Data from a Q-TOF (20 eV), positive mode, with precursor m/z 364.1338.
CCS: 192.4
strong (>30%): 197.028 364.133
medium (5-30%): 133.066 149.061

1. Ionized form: [M+H]+
2. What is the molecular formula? C17H21N3O4S
3. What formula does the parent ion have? C17H22N3O4S+
4. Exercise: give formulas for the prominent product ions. 197.028 C9H9O3S+; 133.066 C9H9O+
5. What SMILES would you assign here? CC1Cc2cc(S(=O)(=O)Nc3nnc(CC4CCCC4)o3)ccc2O1
6. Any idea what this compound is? N-[5-(cyclopentylmethyl)-1,3,4-oxadiazol-2-yl]-2-methyl-2,3-dihydro-1-benzofuran-5-sulfonamide
